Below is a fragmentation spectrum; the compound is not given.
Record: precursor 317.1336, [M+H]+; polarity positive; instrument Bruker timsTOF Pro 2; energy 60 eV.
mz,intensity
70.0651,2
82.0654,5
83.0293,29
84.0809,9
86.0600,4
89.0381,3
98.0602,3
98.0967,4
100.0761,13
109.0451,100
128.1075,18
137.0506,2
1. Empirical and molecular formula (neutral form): C14H21FN2O3S
2. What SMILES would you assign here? C1CN(CC(C)NS(=O)(=O)c2ccc(C)c(F)c2)CCO1
